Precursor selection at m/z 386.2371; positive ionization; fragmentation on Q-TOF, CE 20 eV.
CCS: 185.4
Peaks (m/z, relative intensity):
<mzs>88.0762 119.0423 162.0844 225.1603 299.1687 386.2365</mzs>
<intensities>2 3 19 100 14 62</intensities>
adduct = [M+H]+
precursor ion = C18H30F2N5O2+
formula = C18H29F2N5O2
rdbe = 6
groups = tertiary amine; urea; morpholine; imidazole
smiles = CN(Cc1nccn1C(F)F)C(=O)NCC1(N2CCOCC2)CCCCC1
